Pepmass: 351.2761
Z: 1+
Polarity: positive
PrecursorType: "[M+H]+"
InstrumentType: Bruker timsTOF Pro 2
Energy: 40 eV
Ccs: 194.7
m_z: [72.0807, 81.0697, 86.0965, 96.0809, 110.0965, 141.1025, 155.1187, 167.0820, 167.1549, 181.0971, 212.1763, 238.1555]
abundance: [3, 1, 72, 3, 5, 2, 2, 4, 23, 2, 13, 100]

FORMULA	C19H34N4O2
SMILES	CCN1CCC2CCC(C1)N2CC(=O)NC(=O)NC1CCCCC1C
